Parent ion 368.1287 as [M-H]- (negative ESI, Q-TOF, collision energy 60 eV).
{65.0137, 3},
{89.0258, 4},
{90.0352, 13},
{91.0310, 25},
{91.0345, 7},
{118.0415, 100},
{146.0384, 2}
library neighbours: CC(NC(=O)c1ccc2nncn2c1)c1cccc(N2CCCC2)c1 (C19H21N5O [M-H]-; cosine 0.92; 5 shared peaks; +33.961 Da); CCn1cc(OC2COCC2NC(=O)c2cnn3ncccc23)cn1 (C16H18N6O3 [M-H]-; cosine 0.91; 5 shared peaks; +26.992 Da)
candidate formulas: C19H20ClN5O (+0.9 ppm), C10H21FN7O5P (+9.2 ppm), C9H23ClF3N7OS (+9.3 ppm), C11H21F2N7O3S (-9.5 ppm); 89 CHNOPSFCl formulas within 10 ppm
formula: C19H20ClN5O
smiles: O=C(NCC(c1cccc(Cl)c1)N1CCCC1)c1ccc2nncn2c1
